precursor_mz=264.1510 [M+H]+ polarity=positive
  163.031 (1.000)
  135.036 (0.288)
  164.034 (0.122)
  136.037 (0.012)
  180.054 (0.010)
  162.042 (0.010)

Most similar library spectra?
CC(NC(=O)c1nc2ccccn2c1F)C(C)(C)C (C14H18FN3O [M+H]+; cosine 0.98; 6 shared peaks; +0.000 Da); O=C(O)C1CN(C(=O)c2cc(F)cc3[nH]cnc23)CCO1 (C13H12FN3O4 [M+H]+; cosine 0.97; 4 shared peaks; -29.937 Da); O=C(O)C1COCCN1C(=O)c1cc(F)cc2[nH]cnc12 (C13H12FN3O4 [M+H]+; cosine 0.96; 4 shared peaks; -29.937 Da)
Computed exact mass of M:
263.1434
Which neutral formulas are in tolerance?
C14H18FN3O (+1.3 ppm), C16H22ClN (-1.3 ppm), C11H19F2N3O2 (-3.1 ppm); 10 CHNOPSFCl formulas within 10 ppm
Molecular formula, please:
C14H18FN3O
Write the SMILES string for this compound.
CCC(C)(CC)NC(=O)c1nc2ccccn2c1F
MS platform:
Bruker timsTOF Pro 2
CE:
40 eV
Collision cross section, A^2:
162.0
